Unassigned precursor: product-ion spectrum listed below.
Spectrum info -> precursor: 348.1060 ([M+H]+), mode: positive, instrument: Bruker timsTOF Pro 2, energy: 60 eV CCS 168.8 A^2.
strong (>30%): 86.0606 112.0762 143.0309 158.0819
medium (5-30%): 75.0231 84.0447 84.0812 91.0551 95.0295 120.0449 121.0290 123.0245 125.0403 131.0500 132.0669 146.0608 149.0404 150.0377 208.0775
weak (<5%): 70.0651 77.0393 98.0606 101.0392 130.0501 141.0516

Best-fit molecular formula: C15H16F3NO5. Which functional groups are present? carboxylic acid; amide; benzene ring; morpholine; trifluoromethyl. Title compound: 4-{2-[2-(trifluoromethyl)phenoxy]propanoyl}morpholine-2-carboxylic acid. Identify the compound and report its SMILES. CC(Oc1ccccc1C(F)(F)F)C(=O)N1CCOC(C(=O)O)C1.
